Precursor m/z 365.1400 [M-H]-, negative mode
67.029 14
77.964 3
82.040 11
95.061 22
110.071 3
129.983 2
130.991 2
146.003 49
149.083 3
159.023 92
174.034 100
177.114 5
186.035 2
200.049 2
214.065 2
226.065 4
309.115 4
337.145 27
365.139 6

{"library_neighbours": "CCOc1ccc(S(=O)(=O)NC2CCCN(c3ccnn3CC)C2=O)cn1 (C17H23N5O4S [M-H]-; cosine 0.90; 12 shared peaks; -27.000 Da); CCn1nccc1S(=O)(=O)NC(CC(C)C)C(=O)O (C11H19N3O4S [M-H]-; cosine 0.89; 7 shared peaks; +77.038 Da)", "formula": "C15H22N6O3S", "smiles": "CCn1cncc1S(=O)(=O)NC1CCCN(c2ccnn2CC)C1=O", "name": "1-ethyl-N-[1-(1-ethyl-1H-pyrazol-5-yl)-2-oxopiperidin-3-yl]-1H-imidazole-5-sulfonamide", "instrument": "Bruker timsTOF Pro 2", "collision_energy": "40 eV", "ccs": "181.7"}
